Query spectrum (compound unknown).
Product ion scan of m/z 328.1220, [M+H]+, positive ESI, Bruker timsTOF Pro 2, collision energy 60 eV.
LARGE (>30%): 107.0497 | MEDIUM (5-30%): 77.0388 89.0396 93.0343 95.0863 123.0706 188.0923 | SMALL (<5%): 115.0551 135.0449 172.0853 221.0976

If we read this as [M+H]+, the neutral should be 328.1220 - 1.0073 = 327.1147 Da.
Mass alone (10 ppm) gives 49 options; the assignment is C15H21NO5S, error +2.1 ppm, RDBE 6.
Reading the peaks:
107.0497 C7H7O+, loss of C8H15NO4S
95.0863 C7H11+, loss of C8H11NO5S
93.0343 C6H5O+, loss of C9H17NO4S
89.0396 C7H5+, loss of C8H17NO5S
77.0388 C6H5+, loss of C9H17NO5S; phenyl
Putative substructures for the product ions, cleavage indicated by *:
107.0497 *C(=O)c1ccc(*)cc1
89.0396 *Cc1ccc(*)cc1
77.0388 *c1ccc(*)cc1
Taken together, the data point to 4-{[2-(oxan-4-yl)ethanesulfonamido]methyl}benzoic acid (C15H21NO5S; O=C(O)c1ccc(CNS(=O)(=O)CCC2CCOCC2)cc1).
